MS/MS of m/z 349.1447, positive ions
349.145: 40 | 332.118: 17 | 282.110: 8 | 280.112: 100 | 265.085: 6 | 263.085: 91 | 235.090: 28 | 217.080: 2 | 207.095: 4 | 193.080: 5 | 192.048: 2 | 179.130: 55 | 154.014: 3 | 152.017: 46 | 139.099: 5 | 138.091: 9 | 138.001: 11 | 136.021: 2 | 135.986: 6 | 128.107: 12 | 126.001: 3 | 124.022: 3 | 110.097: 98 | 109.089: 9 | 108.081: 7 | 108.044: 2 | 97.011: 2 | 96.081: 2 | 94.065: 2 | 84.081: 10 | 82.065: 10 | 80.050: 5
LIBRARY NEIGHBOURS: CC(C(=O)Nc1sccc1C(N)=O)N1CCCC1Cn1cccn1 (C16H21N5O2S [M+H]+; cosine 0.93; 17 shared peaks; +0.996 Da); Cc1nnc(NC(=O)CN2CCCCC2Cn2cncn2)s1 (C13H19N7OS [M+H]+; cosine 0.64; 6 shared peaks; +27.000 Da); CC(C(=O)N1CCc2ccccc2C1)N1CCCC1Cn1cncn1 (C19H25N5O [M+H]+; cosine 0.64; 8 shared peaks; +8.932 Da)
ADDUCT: [M+H]+
CANDIDATE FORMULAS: C15H20N6O2S (+1.7 ppm), C23H21FS (+7.5 ppm), C9H25ClN6O4S (+8.0 ppm), C11H22F2N2O8 (+8.6 ppm); 80 CHNOPSFCl formulas within 10 ppm
FORMULA: C15H20N6O2S
FRAGMENTS: 280.112 C13H18N3O2S+, 263.085 C13H15N2O2S+, 179.130 C9H15N4+, 152.017 C7H6NOS+, 110.097 C7H12N+
SMILES: C(C1CCCN1C(C)C(=O)Nc1sccc1C(N)=O)n1cncn1
INSTRUMENT: Bruker timsTOF Pro 2
COLLISION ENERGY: stepped 20/40/60 eV
CCS: 182.2
